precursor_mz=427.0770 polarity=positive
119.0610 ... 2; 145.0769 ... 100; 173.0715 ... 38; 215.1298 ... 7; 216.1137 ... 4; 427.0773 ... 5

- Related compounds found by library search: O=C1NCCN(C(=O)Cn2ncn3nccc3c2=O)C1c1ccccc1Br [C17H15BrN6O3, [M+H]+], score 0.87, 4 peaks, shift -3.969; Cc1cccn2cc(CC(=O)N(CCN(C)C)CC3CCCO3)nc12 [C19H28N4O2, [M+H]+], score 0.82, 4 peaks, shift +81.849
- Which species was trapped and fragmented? [M+H]+
- Formula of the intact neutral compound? C20H19BrN4O2
- Assigned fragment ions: 215.1298 C12H15N4+, 173.0715 C10H9N2O+, 145.0769 C9H9N2+
- Which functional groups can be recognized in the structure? amide, lactam, benzene ring, pyridine, piperazine, imidazole, aryl bromide
- What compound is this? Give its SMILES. Cc1cccn2cc(CC(=O)N3CCNC(=O)C3c3ccc(Br)cc3)nc12
- Which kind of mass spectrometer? Bruker timsTOF Pro 2
- Collision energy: 40 eV
- CCS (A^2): 193.7
